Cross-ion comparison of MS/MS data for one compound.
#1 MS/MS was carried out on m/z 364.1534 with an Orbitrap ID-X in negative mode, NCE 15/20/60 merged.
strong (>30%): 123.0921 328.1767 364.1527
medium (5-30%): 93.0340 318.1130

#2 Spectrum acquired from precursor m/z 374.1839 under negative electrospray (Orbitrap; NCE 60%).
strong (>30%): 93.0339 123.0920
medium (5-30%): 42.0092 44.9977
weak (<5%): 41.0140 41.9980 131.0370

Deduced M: 329.1840 from 364.1534 as [M+Cl]-, 329.1857 from 374.1839 as [M+HCOO]-.
1. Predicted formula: C17H23N5O2
2. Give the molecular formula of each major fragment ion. from the [M+HCOO]- precursor, 93.0339 C6H5O-; 41.9980 CNO-
3. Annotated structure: CC(Oc1ccccc1)C(=O)NCc1nnnn1C1CCCCC1
